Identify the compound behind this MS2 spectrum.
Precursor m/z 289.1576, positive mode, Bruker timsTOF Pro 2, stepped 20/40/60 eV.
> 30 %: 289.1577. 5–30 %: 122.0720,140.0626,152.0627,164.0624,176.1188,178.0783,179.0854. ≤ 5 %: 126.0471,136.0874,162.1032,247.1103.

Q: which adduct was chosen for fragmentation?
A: [M+H]+
Q: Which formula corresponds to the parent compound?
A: C14H17FN6
Q: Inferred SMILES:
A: Fc1cnc(N2CCCC(c3nncn3C3CC3)C2)nc1
